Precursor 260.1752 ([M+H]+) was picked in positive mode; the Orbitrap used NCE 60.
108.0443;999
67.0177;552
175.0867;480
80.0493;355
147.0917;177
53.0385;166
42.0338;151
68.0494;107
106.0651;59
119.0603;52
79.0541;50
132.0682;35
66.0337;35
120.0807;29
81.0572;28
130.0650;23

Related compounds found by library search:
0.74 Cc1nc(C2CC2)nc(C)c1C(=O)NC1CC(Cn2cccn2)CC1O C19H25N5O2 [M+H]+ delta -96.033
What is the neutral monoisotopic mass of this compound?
259.1685
What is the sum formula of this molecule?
C15H21N3O
Interpret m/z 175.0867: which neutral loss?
C5H11N
Candidate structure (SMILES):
Cc1nc(C2CC2)nc(C)c1C(=O)NCC1CCC1
